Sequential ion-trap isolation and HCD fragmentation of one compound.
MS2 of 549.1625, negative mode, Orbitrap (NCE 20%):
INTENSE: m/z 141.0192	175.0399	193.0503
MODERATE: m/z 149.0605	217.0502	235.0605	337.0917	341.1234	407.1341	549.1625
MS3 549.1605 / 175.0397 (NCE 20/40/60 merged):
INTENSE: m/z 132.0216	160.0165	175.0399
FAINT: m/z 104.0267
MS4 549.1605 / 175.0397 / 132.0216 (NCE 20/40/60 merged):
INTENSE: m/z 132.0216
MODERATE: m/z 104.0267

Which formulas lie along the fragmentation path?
C26H29O13-, minus C16H22O10 gives C10H7O3-, minus C2H3O gives C8H4O2-
Q: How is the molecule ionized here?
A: [M-H]-
Q: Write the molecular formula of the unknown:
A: C26H30O13
Q: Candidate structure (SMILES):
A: C=CC1C(OC2OC(CO)C(O)C(OC(=O)C=Cc3ccc(O)c(OC)c3)C2O)OC=C2C(=O)OCCC21O
